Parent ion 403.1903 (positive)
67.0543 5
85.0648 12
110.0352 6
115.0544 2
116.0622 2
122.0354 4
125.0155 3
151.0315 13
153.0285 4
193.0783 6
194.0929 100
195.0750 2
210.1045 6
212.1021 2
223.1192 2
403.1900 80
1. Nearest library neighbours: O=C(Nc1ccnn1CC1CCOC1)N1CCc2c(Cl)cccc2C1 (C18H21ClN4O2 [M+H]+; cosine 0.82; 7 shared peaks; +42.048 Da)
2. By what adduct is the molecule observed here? [M+H]+
3. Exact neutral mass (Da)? 402.1823
4. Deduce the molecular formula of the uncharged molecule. C21H27ClN4O2
5. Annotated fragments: 210.1045 C12H17ClN+; 194.0929 C9H12N3O2+; 151.0315 C9H8Cl+; 110.0352 C4H4N3O+; 85.0648 C5H9O+
6. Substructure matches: urea, benzene ring, pyrrolidine, pyrazole, aryl chloride
7. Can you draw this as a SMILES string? CC1(C)C(c2ccccc2Cl)CCN1C(=O)Nc1cnn(CC2CCCO2)c1
8. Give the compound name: 3-(2-chlorophenyl)-2,2-dimethyl-N-{1-[(oxolan-2-yl)methyl]-1H-pyrazol-4-yl}pyrrolidine-1-carboxamide
9. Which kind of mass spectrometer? Bruker timsTOF Pro 2
10. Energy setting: stepped 20/40/60 eV
11. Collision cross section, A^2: 208.4
